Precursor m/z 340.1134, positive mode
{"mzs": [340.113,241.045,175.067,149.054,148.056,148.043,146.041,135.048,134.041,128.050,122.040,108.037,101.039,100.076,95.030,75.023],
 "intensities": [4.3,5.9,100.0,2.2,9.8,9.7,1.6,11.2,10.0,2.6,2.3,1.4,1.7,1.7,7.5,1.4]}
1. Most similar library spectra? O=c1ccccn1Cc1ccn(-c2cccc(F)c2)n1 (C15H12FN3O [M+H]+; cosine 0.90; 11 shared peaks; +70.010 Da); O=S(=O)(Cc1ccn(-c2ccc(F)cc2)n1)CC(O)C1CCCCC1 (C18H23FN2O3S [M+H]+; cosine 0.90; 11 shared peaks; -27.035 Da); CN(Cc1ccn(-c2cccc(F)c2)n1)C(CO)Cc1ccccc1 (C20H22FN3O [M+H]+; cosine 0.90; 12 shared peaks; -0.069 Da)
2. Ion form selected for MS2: [M+H]+
3. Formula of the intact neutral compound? C15H18FN3O3S
4. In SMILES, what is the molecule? CCNC(=O)CCS(=O)(=O)Cc1ccn(-c2cccc(F)c2)n1
5. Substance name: N-ethyl-3-{[1-(3-fluorophenyl)-1H-pyrazol-3-yl]methanesulfonyl}propanamide
6. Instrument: Bruker timsTOF Pro 2
7. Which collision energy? 20/40/60 eV combined
8. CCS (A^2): 174.2
